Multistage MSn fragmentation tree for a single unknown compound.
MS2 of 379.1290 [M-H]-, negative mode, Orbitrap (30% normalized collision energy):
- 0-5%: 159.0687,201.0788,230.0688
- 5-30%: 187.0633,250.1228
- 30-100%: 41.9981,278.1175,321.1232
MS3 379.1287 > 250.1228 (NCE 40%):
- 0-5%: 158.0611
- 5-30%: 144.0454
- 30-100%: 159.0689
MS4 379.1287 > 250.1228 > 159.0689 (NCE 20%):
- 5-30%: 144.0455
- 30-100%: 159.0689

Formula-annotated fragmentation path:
C21H19N2O5- -(C4H3NO4)-> C17H16NO-
Suggest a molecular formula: C21H20N2O5. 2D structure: CCc1c(C(=O)C(N)=O)c2c(OCC(=O)O)cccc2n1Cc1ccccc1. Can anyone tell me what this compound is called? Varespladib.
